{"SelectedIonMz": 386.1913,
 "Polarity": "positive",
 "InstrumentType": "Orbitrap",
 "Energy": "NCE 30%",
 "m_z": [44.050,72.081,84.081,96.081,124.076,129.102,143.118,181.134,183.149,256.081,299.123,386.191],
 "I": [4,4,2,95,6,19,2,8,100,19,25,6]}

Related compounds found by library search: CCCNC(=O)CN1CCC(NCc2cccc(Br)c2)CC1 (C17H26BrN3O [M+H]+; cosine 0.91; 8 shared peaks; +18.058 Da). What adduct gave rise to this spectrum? [M+H]+. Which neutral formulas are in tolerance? C11H28N7O6P (+0.4 ppm), C11H28FN9OS2 (-0.5 ppm), C16H22F3N7O (+0.6 ppm), C13H29ClFN7OS (+3.5 ppm); 33 CHNOPSFCl formulas within 5 ppm. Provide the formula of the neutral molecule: C16H22F3N7O. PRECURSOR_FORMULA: C16H23F3N7O+. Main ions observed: 299.123 C12H14F3N6+; 183.149 C10H19N2O+; 96.081 C6H10N+. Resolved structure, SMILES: n12ncnc1nc(C(F)(F)F)cc2NC1CCN(CC(=O)NCCC)CC1.
